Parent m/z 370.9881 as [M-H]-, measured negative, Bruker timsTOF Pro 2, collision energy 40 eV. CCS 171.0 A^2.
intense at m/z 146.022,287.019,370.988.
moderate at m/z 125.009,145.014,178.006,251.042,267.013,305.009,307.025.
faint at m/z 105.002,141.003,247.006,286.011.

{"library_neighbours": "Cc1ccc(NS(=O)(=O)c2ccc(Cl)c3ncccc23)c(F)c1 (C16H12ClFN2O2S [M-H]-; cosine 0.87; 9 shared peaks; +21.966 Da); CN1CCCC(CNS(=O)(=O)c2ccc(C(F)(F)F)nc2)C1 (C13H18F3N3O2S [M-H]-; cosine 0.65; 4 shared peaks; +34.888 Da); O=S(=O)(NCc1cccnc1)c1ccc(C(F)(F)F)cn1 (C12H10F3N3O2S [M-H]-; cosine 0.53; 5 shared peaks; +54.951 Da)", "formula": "C15H8ClF3N2O2S", "smiles": "O=S(=O)(Nc1ccc(F)c(F)c1F)c1ccc(Cl)c2ncccc12"}
